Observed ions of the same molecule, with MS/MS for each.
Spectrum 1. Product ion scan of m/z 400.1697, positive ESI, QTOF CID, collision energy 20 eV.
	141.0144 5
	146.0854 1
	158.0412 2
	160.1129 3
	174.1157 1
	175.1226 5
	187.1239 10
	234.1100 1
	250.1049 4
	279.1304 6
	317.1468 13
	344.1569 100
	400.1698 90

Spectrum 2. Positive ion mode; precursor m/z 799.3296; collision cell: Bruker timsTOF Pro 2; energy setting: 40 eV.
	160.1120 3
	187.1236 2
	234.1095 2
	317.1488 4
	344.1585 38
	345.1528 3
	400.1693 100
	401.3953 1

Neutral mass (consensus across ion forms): 399.1624 from 400.1697 as [M+H]+, 399.1612 from 799.3296 as [2M+H]+
Formula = C19H19F2N7O
Fragments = from the [M+H]+ precursor, 279.1304 C15H17F2N2O+; 250.1049 C14H14F2NO+; 141.0144 C7H3F2O+
Smiles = O=C(NCC12CCCC1CN(c1ccc3nnnn3n1)C2)c1c(F)cccc1F
